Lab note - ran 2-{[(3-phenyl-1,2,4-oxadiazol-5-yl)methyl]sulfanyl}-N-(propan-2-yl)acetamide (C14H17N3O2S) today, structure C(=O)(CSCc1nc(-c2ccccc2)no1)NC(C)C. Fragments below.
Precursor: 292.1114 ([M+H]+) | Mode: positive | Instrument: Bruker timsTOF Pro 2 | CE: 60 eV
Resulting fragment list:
m/z 76.0220, Int. 2 [C2H6NS+] | m/z 77.0392, Int. 99 [C6H5+] | m/z 86.0063, Int. 11 [C3H4NS+] | m/z 86.9906, Int. 7 [C3H3OS+] | m/z 90.0012, Int. 12 [C2H4NOS+] | m/z 91.0420, Int. 4 | m/z 92.0500, Int. 7 | m/z 104.0167, Int. 66 [C3H6NOS+] | m/z 104.0501, Int. 100 | m/z 118.0530, Int. 17 [C7H6N2+] | m/z 119.0611, Int. 42 [C7H7N2+] | m/z 131.0607, Int. 19 [C8H7N2+]
